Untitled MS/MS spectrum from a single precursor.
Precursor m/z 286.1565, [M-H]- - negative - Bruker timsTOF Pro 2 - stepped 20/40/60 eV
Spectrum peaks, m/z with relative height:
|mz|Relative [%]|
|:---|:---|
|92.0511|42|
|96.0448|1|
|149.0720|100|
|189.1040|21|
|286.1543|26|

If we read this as [M-H]-, the neutral should be 286.1565 + 1.0073 = 287.1638 Da.
14 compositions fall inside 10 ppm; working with C16H21N3O2 (+1.4 ppm; RDBE 8).
Peak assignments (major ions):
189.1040 C11H13N2O-, loss of C5H7NO
149.0720 C8H9N2O-, loss of C8H11NO
92.0511 C6H6N-, loss of C10H14N2O2
Fragments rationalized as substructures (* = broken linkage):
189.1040 *C(CC)NCC(=O)Nc1ccccc1
149.0720 *NCC(=O)Nc1ccccc1
92.0511 *Nc1ccccc1
So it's CCC(NCC(=O)Nc1ccccc1)c1c(C)noc1C, which fits C16H21N3O2.
